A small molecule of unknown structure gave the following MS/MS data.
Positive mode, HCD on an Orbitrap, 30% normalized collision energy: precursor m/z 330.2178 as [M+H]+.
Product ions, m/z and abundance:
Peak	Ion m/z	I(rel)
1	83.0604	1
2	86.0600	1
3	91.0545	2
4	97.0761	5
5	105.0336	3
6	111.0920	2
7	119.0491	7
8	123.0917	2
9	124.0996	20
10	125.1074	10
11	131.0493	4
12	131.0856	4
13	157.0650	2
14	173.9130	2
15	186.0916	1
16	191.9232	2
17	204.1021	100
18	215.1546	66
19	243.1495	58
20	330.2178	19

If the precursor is [M+H]+, then M = 330.2178 - 1.0073 = 329.2105 Da.
Got 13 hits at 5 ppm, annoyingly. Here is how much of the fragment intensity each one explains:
C10H29FN7O2P +0.3 ppm, 87%
C19H27N3O2 +0.6 ppm, 99%
C9H25F2N9O2 +1.8 ppm, 63%
C14H28ClN7 +3.2 ppm, 35%
Top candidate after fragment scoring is C19H27N3O2 at +0.6 ppm with RDBE 8.
Product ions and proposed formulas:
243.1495 C15H19N2O+, loss of morpholine (C4H9NO)
215.1546 C14H19N2+, loss of C5H9NO2
204.1021 C12H14NO2+, loss of C7H14N2
131.0856 C10H11+, loss of C9H17N3O2
131.0493 C9H7O+, loss of C10H21N3O
125.1074 C7H13N2+, loss of C12H15NO2
124.0996 C7H12N2+, loss of C12H16NO2
119.0491 C8H7O+, loss of C11H21N3O
97.0761 C5H9N2+, loss of C14H19NO2
Structural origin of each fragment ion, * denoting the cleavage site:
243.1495 *Cc1ccc(C(=O)N2CCN(C3CC3)CC2)cc1
204.1021 *C(=O)c1ccc(CN2CCOCC2)cc1
125.1074 *N1CCN(C2CC2)CC1
124.0996 *N1CCN(C2CC2)CC1
State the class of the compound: Benzene and substituted derivatives / Benzoic acids and derivatives
The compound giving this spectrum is Bavisant, C19H27N3O2, SMILES O=C(c1ccc(CN2CCOCC2)cc1)N1CCN(C2CC2)CC1.
